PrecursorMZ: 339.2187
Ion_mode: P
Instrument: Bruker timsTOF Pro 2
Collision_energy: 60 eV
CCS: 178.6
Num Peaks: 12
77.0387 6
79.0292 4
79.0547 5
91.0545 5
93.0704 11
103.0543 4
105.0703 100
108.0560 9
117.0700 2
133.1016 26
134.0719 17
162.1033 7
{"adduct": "[M+H]+", "formula": "C20H26N4O", "smiles": "Cc1ccc(C(C)(C)C(=O)NC2CCCN(c3ncccn3)C2)cc1", "name": "2-methyl-2-(4-methylphenyl)-N-[1-(pyrimidin-2-yl)piperidin-3-yl]propanamide"}
